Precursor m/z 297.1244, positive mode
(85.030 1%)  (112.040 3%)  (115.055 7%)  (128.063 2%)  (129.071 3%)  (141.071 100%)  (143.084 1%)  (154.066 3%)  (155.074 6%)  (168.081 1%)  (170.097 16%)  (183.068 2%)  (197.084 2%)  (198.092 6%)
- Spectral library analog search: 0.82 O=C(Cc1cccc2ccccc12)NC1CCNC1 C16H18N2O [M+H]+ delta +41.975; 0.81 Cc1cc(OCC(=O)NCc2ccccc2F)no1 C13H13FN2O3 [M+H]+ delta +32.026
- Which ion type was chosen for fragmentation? [M+H]+
- Deduce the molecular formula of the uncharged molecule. C17H16N2O3
- Proposed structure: c1ccc2ccccc2c1N(C)C(=O)COc1cc(C)on1
- Instrument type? Bruker timsTOF Pro 2
- Collision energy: 40 eV
- Collision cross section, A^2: 167.1
